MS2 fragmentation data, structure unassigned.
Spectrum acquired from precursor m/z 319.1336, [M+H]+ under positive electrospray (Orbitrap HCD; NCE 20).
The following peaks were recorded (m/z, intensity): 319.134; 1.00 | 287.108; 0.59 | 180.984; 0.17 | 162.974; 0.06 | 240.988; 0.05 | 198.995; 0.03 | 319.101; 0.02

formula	C14H18N6OS
smiles	COCc1nsc(N2CC3CN(c4cnccn4)CC3C2)n1
